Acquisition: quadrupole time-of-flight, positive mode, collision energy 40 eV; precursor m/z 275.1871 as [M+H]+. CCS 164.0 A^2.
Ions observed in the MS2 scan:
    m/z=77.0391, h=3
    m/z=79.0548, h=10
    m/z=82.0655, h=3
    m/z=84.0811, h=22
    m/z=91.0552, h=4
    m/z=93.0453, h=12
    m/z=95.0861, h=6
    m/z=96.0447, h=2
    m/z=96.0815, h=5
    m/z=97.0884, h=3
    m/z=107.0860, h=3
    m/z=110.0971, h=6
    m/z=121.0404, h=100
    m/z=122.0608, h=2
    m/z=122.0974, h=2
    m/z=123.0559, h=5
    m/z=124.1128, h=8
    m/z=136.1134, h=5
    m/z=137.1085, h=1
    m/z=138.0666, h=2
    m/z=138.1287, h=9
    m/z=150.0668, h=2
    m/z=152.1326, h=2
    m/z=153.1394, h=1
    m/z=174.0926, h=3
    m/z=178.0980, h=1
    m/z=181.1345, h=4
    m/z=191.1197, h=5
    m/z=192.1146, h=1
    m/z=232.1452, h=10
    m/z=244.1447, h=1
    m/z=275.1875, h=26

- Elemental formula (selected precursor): C15H23N4O+
- The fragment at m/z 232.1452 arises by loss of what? C2H5N
- Which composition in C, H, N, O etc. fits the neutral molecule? C15H22N4O
- Calculate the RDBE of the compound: 7
- Annotation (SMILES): Cc1ncncc1C(=O)N1CCCC1C1CCCN1C
- Name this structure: 1-methyl-1'-(4-methylpyrimidine-5-carbonyl)-2,2'-bipyrrolidine
